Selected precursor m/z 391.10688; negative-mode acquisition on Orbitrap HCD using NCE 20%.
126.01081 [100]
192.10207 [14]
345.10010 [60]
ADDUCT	[M+HCOO]-
CANDIDATE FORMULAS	C18H19ClN2O3 (+0.7 ppm), C13H24F2O4S2 (+0.8 ppm), C8H17ClF2N8O3 (+1.9 ppm), C13H19ClF4N2O2 (+4.5 ppm); 42 CHNOPSFCl formulas within 5 ppm
FORMULA	C18H19ClN2O3
FRAGMENTS	345.10010 C18H18ClN2O3-, 192.10207 C11H14NO2-
GROUPS	urea, benzene ring, aryl chloride
SMILES	C1CCOC1COc1cccc(NC(=O)Nc2ccc(Cl)cc2)c1
